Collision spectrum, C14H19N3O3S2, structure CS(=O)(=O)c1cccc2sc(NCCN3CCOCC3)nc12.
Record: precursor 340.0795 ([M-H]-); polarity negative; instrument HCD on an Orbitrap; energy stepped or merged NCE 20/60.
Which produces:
340.0793 100
175.0327 12
162.0249 6
149.0171 5
225.9866 4
147.0014 4
224.9788 3
78.9853 3
148.0092 3
226.9944 3
138.0012 2
